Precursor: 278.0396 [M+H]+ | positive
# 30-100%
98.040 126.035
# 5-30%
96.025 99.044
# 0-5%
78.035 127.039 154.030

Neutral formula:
C12H8FN3O2S
Which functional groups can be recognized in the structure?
pyridine, thiophene, aryl fluoride
Structure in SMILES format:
o1nc(-c2ccsc2)nc1Cn1cc(F)ccc1=O
Which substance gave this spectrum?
5-fluoro-1-{[3-(thiophen-3-yl)-1,2,4-oxadiazol-5-yl]methyl}-1,2-dihydropyridin-2-one
Instrument:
Bruker timsTOF Pro 2
Collision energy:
40 eV
Collision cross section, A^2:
158.3
